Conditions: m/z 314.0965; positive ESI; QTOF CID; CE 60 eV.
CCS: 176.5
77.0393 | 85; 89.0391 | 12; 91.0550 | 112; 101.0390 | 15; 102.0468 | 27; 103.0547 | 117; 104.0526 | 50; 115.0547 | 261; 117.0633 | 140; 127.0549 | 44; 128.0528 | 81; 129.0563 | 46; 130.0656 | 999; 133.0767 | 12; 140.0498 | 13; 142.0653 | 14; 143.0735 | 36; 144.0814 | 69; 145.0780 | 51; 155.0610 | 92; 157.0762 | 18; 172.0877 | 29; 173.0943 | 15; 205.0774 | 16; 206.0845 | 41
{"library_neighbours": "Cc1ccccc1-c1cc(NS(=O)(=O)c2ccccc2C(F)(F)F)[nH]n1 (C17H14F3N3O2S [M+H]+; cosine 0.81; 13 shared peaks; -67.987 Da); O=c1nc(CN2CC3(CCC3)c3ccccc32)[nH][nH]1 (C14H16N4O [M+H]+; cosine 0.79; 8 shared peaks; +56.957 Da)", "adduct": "[M+H]+", "formula": "C16H15N3O2S", "fragments": "155.0610 C10H7N2+; 91.0550 C7H7+; 77.0393 C6H5+", "smiles": "Cc1ccccc1-c1cc(NS(=O)(=O)c2ccccc2)[nH]n1"}
